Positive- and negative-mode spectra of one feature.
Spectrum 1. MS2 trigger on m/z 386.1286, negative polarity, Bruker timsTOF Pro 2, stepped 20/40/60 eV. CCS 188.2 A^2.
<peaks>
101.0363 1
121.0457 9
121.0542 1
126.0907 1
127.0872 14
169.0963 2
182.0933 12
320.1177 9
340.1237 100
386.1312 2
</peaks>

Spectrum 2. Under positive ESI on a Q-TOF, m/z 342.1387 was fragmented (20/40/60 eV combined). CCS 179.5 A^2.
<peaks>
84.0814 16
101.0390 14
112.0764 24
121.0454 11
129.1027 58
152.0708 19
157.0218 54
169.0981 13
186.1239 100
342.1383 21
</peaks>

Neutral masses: 341.1304 from 386.1286 as [M+HCOO]-, 341.1314 from 342.1387 as [M+H]+.
What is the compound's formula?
C16H21ClFN3O2
Give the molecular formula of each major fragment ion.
from the [M+H]+ precursor, 186.1239 C8H16N3O2+; 157.0218 C8H7ClF+; 152.0708 C8H10NO2+; 129.1027 C6H13N2O+; 112.0764 C6H10NO+
Which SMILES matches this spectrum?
N1(C(=O)CNC(C)c2ccc(F)c(Cl)c2)CCCC(C(N)=O)C1
